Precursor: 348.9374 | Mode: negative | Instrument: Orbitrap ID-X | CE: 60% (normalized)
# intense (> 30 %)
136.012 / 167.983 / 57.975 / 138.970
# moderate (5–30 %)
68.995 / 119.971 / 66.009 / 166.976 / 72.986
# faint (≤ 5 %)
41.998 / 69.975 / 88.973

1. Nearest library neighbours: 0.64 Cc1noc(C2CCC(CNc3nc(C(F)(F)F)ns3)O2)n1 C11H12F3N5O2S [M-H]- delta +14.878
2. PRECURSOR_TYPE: [M-H]-
3. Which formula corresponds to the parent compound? C10H6BrF3N4S
4. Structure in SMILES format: FC(F)(F)c1nnc2n1NC(c1ccc(Br)cc1)S2
